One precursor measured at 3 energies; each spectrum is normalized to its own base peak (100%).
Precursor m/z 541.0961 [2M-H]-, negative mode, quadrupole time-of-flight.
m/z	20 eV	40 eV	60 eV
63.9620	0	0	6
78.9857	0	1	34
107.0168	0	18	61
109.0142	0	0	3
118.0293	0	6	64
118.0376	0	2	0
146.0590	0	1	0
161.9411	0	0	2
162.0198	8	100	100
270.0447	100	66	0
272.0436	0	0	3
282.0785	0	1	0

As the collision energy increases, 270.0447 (C11H12NO5S-) gives way to 162.0198 (C8H4NO3-) as the dominant ion.
{"formula": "C11H13NO5S", "smiles": "CC(C(=O)Nc1cccc(C(=O)O)c1)S(C)(=O)=O", "name": "3-(2-methanesulfonylpropanamido)benzoic acid"}
